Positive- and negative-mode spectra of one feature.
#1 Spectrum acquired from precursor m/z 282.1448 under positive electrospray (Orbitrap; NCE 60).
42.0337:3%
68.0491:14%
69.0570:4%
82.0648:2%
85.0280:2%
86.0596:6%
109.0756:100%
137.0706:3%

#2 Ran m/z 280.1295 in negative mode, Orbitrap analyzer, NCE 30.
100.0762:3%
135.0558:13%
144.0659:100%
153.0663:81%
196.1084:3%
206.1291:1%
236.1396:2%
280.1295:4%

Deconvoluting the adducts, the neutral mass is 281.1375 from 282.1448 as [M+H]+, 281.1368 from 280.1295 as [M-H]-.
FORMULA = C13H19N3O4
FRAGMENTS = from the [M+H]+ precursor, 137.0706 C7H9N2O+; 109.0756 C6H9N2+; 86.0596 C4H8NO+; 69.0570 C4H7N+; 68.0491 C4H6N+
NAME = 2-{4-[2-(3,5-dimethyl-1H-pyrazol-4-yl)acetyl]morpholin-2-yl}acetic acid
SMILES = Cc1n[nH]c(C)c1CC(=O)N1CCOC(CC(=O)O)C1
